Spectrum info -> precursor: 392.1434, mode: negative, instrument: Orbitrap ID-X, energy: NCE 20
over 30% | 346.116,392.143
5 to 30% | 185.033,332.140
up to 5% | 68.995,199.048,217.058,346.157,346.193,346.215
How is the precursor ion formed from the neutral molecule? [M-H]-
Elemental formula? C22H23N3O2S
Enter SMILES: COc1cccc(Nc2cc(C(=O)N3CCSCC3)nc3ccc(C)cc23)c1
Which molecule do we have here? N-(3-METHOXYPHENYL)-6-METHYL-2-(THIOMORPHOLINE-4-CARBONYL)QUINOLIN-4-AMINE
